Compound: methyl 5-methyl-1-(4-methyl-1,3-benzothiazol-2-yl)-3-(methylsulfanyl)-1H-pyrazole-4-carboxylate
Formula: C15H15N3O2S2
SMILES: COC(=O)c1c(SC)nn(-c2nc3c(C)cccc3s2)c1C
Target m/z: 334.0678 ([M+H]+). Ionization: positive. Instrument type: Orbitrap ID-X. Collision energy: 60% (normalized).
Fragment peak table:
add_peak(46.995, 0.18) "CH3S+"
add_peak(74.990, 1.00)
add_peak(100.021, 0.29)
add_peak(150.037, 0.26) "C8H8NS+"
add_peak(163.045, 0.32)
add_peak(187.032, 0.19)
add_peak(189.048, 0.65)
add_peak(191.027, 0.24)
add_peak(215.027, 0.31)
add_peak(217.997, 0.44)
add_peak(226.043, 0.37) "C12H8N3S+"
add_peak(227.051, 0.57)
add_peak(228.059, 0.17) "C12H10N3S+"
add_peak(254.038, 0.32) "C13H8N3OS+"
add_peak(287.018, 0.23)
add_peak(302.042, 0.37) "C14H12N3OS2+"
